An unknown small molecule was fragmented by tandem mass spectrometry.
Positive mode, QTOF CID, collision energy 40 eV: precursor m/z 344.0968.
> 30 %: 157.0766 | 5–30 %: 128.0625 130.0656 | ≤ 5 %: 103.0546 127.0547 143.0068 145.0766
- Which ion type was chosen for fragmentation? [M+H]+
- what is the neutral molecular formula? C18H15ClFN3O
- Translate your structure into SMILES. c1ccn(-c2ccc(CNC(=O)Cc3c(F)cccc3Cl)cc2)n1
